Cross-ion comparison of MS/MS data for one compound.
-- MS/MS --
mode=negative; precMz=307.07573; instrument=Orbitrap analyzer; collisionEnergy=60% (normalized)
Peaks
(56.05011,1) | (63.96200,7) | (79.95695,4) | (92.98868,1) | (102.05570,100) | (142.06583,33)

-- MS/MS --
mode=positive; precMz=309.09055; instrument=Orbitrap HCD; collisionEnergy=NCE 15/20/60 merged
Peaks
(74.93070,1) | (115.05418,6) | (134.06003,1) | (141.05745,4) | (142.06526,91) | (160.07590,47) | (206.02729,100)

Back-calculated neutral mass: 308.0830 from 307.07573 as [M-H]-, 308.0833 from 309.09055 as [M+H]+.
Empirical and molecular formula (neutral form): C14H16N2O4S. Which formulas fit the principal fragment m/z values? from the [M-H]- precursor, 142.06583 C10H8N-, 102.05570 C4H8NO2-, 79.95695 O3S-, 63.96200 O2S-. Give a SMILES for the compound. CC(C(=O)O)N(C)S(=O)(=O)Cc1cccc2cccnc12.
